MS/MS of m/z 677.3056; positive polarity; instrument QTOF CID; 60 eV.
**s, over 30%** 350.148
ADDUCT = [2M+Na]+
FORMULA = C18H21N3O3
